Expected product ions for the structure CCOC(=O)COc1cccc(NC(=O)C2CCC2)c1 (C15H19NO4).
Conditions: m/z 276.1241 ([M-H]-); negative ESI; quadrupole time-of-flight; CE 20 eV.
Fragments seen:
276.125	999	C15H18NO4-
189.079	693	C11H11NO2-
134.025	410	C7H4NO2-
218.117	149	C13H16NO2-
230.081	27	C13H12NO3-
CCS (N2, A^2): 169.0
